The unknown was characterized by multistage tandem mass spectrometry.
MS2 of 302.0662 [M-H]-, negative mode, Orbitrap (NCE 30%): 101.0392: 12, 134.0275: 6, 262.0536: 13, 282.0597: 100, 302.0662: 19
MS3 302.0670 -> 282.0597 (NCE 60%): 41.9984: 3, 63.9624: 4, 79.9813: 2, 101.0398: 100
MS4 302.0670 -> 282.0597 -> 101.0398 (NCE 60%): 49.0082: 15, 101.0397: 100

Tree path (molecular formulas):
C13H14F2NO3S- -(FH)-> C13H13FNO3S- -(C5H8FNO3S)-> C8H5-
FORMULA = C13H15F2NO3S
SMILES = CC1(S(=O)(=O)NC(=O)C(F)(F)Cc2ccccc2)CC1
